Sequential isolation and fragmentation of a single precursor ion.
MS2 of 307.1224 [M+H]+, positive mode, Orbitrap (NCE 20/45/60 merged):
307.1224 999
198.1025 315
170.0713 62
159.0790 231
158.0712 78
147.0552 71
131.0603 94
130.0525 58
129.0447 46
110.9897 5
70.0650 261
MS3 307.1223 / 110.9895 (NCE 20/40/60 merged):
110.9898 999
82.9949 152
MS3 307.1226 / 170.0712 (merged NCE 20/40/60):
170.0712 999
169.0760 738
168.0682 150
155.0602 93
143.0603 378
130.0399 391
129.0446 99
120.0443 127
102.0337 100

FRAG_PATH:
C14H19N4O2S+, minus C4H11NO2S gives C10H8N3+
formula	C14H18N4O2S
smiles	CN(C1CCN(c2cnc3ccccc3n2)C1)S(C)(=O)=O
